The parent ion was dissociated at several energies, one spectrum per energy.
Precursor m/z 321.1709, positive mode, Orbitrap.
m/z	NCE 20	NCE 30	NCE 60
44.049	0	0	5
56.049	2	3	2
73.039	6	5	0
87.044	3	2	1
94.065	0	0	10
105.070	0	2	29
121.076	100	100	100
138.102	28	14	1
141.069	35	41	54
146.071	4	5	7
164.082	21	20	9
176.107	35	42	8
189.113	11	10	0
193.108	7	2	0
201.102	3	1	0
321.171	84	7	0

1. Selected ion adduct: [M+H]+
2. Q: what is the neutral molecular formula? C19H20N4O
3. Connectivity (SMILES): O=C(NCc1cccc2ccccc12)NC1CCn2nccc2C1
